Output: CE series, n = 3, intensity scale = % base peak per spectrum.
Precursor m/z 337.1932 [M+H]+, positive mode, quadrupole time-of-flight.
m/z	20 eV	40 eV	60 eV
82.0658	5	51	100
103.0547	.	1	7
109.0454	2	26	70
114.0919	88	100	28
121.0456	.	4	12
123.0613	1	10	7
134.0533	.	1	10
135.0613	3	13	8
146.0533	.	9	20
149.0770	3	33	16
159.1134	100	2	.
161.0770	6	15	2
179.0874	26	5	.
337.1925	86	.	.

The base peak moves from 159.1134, C7H15N2O2+, at the lowest energy to 82.0658, C5H8N+, at the highest.
Q: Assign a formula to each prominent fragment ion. 179.0874 C11H12FO+, 161.0770 C11H10F+, 159.1134 C7H15N2O2+, 149.0770 C10H10F+, 146.0533 C10H7F+, 135.0613 C9H8F+, 123.0613 C8H8F+, 121.0456 C8H6F+. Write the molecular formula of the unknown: C18H25FN2O3. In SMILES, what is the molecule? COC1CC(C(=O)NC2(c3cccc(F)c3)CCOCC2)N(C)C1.
